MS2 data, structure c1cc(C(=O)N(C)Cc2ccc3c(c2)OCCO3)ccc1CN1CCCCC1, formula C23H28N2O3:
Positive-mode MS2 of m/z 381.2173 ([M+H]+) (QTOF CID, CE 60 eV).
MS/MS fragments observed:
mz: 225.091; intensity: 9 | mz: 181.066; intensity: 3 | mz: 178.087; intensity: 26 | mz: 176.071; intensity: 3 | mz: 169.066; intensity: 3 |
mz: 168.058; intensity: 2 | mz: 165.070; intensity: 2 | mz: 149.061; intensity: 10 | mz: 137.061; intensity: 3 | mz: 119.050; intensity: 6 |
mz: 91.055; intensity: 100
